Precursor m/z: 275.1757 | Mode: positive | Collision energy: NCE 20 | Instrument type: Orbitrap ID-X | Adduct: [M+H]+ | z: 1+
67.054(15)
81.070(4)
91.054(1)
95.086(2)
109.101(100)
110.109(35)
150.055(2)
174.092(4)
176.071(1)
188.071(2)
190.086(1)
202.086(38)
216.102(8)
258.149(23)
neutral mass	274.1681
formula	C16H22N2O2
neutral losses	H3N (ammonia) to 258.149
smiles	COc1cc(OC2C(C)(C)C(N)C2(C)C)ccc1C#N
